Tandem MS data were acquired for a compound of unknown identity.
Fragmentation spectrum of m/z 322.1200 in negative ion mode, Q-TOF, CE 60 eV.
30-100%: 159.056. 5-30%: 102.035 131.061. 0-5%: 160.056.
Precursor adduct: [M-H]-
What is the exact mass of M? 323.1270
Proposed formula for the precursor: C18H16N3O3-
Note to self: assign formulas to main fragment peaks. 159.056 C9H7N2O-; 131.061 C8H7N2-; 102.035 C7H4N-
Note: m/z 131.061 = C8H7N2-
To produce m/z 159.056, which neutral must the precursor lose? C9H9NO2
Anyone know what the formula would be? C18H17N3O3
Ring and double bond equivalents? 12
functional_groups: amide, benzene ring
Elucidated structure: c1(NC(=O)Cc2n[nH]c(=O)c3ccccc23)ccc(OCC)cc1
